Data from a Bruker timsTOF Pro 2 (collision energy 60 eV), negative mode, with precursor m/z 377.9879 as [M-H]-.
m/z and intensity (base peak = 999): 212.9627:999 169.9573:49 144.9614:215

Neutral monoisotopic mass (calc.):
378.9949
What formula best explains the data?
C16H11Cl2N3O2S
Which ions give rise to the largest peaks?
169.9573 C7H2Cl2N-; 144.9614 C6H3Cl2-
Functional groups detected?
amide; methoxy; benzene ring; aryl chloride
Structure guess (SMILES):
COc1cccc(-c2nsc(NC(=O)c3cc(Cl)ccc3Cl)n2)c1
